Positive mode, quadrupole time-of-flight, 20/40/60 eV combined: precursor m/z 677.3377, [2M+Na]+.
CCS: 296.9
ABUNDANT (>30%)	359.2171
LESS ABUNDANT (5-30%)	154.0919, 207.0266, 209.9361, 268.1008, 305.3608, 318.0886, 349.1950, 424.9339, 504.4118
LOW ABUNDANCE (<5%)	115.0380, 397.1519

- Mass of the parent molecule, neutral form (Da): 327.1747
- Provide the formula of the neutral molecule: C19H22FN3O
- Parent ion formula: C38H44F2N6NaO2+
